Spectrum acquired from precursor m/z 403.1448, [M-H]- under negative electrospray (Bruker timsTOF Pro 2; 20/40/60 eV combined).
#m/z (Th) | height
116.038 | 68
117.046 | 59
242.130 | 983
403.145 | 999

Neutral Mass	404.1518
Candidate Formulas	C19H24N4O4S (+0.6 ppm), C13H29ClN4O6S (+6.0 ppm), C11H22F6N4O5 (+6.5 ppm), C14H28ClF2N4O3P (-8.6 ppm); 148 CHNOPSFCl formulas within 10 ppm
Formula	C19H24N4O4S
Smiles	O=C(NC1CCS(=O)(=O)C1)c1nc(C(=O)N2CCCCCC2)c2ccccn12
